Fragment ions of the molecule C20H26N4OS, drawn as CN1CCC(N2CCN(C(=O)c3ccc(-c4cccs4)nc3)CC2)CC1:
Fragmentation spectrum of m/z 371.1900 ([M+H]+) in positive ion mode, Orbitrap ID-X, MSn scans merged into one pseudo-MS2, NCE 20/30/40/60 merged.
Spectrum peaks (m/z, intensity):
strong (>30%): 98.096 371.190
medium (5-30%): 42.034 55.054 70.065
weak (<5%): 41.039 44.049 69.070 96.081 188.016
